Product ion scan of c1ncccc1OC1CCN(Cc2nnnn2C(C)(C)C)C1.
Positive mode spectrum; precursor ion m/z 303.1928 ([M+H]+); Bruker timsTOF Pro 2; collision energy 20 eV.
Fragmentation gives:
152.0937 87 C6H10N5+
165.1027 23 C9H13N2O+
177.1027 999 C10H13N2O+
208.1558 26 C10H18N5+
247.1308 359 C11H15N6O+
303.1935 96 C15H23N6O+
